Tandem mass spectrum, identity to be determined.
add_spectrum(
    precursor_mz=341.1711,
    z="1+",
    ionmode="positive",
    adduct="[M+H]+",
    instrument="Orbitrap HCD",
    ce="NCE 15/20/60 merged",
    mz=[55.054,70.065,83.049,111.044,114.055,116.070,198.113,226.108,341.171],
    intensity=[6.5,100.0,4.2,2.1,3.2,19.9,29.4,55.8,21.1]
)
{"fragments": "226.108 C11H16NO4+, 198.113 C10H16NO3+, 116.070 C5H10NO2+, 114.055 C5H8NO2+, 83.049 C5H7O+, 70.065 C4H8N+, 55.054 C4H7+", "diagnostic_ions": "70.065 = pyrrolinium (proline/pyrrolidine immonium)", "formula": "C16H24N2O6", "smiles": "O=C(O)C1CCCN1C(=O)CCCCC(=O)N1CCCC1C(=O)O", "name": "Miridesap"}
